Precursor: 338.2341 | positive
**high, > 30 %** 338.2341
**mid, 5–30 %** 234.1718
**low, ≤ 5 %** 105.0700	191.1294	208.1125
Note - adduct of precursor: [M+H]+
Candidate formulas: C20H27N5 (+0.5 ppm), C12H31N7O2S (+2.5 ppm), C19H31NO4 (+4.5 ppm), C19H32ClN3 (-4.9 ppm); 7 CHNOPSFCl formulas within 5 ppm
Neutral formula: C20H27N5
Q: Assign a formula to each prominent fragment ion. 234.1718 C12H20N5+; 191.1294 C10H15N4+; 105.0700 C8H9+
Which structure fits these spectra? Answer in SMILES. CC(c1ccccc1)N1CCN(c2cc(N3CCCC3)ncn2)CC1
Instrument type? Orbitrap ID-X
CE: 20% (normalized)
